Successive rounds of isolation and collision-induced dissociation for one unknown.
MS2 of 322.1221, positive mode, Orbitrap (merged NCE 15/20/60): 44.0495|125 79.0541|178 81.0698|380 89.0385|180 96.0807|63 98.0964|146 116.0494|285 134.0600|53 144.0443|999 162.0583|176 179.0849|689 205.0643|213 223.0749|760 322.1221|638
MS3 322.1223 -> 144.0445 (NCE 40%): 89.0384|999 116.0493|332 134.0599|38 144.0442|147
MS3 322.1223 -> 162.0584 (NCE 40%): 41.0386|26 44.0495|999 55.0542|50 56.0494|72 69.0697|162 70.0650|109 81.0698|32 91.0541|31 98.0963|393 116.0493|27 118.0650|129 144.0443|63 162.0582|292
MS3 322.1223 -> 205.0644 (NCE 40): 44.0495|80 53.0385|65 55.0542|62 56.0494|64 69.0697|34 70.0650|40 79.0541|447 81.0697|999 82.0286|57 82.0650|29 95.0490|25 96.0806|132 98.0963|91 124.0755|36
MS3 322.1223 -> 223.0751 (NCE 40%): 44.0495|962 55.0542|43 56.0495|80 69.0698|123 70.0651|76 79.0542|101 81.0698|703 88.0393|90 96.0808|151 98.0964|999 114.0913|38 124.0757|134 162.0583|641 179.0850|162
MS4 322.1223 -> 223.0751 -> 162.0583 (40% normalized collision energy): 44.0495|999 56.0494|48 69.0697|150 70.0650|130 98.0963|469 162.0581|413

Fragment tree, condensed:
C15H20N3O3S+ -(C6H14N2O2S)-> C9H6NO+
C15H20N3O3S+ -(C9H8N2O)-> C6H12NO2S+
C15H20N3O3S+ -(C8H7N)-> C7H13N2O3S+
Adduct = [M+H]+
Formula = C15H19N3O3S
Smiles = NS(=O)(=O)CC1CCCN(C(=O)c2cc3ccccc3[nH]2)C1
